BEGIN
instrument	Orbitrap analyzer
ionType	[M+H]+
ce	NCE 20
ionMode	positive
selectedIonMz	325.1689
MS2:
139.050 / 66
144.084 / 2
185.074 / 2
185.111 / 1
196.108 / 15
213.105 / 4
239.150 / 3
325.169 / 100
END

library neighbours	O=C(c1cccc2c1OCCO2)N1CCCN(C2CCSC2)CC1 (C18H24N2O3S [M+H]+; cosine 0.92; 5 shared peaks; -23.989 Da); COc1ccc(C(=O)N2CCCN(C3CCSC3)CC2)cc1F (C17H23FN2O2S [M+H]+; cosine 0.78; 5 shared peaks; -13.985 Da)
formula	C15H24N4O2S
fragments	213.105 C10H17N2OS+; 196.108 C9H14N3O2+; 139.050 C6H7N2O2+
smiles	COc1nn(C)cc1C(=O)N1CCCN(C2CCSC2)CC1
